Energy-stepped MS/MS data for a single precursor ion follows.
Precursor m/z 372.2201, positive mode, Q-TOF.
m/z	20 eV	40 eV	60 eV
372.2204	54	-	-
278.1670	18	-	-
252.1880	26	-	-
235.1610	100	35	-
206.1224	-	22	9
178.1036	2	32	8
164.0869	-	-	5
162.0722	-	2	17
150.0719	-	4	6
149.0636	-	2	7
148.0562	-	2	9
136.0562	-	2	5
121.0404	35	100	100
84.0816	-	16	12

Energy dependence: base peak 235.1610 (C14H20FN2+) at low CE -> 121.0404 (C6H5N2O+) at high CE.
adduct	[M+H]+
fragments	278.1670 C15H21FN3O+; 252.1880 C14H23FN3+; 235.1610 C14H20FN2+; 206.1224 C12H15FN2+; 178.1036 C11H13FN+; 162.0722 C10H9FN+; 121.0404 C6H5N2O+; 84.0816 C5H10N+
formula	C20H26FN5O
smiles	CCN1CCN(c2ccc(F)cc2C(C)NC(=O)Nc2cccnc2)CC1
